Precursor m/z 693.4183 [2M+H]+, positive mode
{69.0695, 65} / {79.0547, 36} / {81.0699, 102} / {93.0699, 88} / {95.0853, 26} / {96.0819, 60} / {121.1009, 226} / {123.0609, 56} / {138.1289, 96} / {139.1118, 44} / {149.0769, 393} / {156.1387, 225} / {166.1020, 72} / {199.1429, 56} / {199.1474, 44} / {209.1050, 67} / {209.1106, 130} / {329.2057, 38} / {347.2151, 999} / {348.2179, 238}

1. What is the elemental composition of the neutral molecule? C20H27FN2O2
2. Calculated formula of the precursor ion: C40H55F2N4O4+
3. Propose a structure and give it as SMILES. CC1(C)CC2(CO1)CC(NC(=O)NC1CC(c3cccc(F)c3)C1)C2
4. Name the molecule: 3-{7,7-dimethyl-6-oxaspiro[3.4]octan-2-yl}-1-[(1r,3r)-3-(3-fluorophenyl)cyclobutyl]urea
5. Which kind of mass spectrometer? Bruker timsTOF Pro 2
6. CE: 60 eV
7. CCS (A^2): 285.7
